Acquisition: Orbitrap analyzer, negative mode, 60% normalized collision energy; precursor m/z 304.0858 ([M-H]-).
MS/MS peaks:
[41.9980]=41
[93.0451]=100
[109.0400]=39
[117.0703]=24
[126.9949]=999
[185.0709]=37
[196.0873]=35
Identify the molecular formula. C15H16ClN3O2. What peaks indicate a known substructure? 41.9980 = cyanate. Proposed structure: O(c1cccc(Cl)c1)C(C)C(=O)NCc1cc(C)ncn1.
